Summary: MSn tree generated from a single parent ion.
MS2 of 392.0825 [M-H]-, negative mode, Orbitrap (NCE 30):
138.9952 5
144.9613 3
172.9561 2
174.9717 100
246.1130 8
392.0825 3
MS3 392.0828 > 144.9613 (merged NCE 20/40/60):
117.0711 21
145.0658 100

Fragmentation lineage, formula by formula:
C20H20Cl2NO3- -(C14H17NO3)-> C6H3Cl2-
1. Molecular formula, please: C20H21Cl2NO3
2. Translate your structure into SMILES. O=C(NCC1(c2ccccc2)CCOCC1)C(O)c1cc(Cl)cc(Cl)c1
